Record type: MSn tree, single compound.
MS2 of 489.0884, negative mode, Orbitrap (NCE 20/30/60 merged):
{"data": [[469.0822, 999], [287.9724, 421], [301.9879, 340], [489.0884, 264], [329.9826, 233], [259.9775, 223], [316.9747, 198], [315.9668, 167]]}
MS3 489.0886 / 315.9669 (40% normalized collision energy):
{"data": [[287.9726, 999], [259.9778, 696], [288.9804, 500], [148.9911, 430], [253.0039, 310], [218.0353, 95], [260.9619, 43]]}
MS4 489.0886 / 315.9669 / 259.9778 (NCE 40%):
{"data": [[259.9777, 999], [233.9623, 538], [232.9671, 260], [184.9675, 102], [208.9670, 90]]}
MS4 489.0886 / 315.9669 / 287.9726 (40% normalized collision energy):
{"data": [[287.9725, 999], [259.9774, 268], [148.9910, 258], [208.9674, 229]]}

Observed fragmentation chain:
C23H20Cl2FN4O3-, minus C9H16FNO gives C14H4Cl2N3O2-, minus C2O2 gives C12H4Cl2N3-
C23H20Cl2FN4O3-, minus C9H16FNO gives C14H4Cl2N3O2-, minus CO gives C13H4Cl2N3O-
Q: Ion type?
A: [M-H]-
Q: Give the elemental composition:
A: C23H21Cl2FN4O3
Q: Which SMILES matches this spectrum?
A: C=CC(=O)N1CCC(Oc2cc3c(Nc4ccc(Cl)c(Cl)c4F)ncnc3cc2OC)CC1
Q: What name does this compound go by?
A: Poziotinib
